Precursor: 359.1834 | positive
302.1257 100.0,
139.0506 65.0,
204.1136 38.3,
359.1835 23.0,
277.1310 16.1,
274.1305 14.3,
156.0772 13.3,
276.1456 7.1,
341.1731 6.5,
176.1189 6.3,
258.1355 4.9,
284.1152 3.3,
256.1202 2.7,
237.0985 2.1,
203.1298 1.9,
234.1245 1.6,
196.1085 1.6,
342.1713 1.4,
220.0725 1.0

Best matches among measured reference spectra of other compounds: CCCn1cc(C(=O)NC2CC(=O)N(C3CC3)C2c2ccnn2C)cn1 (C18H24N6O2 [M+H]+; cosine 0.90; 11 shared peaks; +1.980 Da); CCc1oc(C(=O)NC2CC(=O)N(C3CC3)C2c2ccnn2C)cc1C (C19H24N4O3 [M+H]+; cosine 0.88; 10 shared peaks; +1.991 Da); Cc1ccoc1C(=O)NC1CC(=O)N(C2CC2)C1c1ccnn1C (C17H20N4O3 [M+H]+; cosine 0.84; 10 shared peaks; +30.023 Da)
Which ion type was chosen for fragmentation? [M+H]+
Give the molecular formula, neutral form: C17H22N6O3
Give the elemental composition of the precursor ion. C17H23N6O3+
Candidate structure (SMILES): COc1cc(C(=O)NC2CC(=O)N(C3CC3)C2c2ccnn2C)nn1C
Which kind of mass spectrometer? Bruker timsTOF Pro 2
Which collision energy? 20 eV
Collision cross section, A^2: 193.0
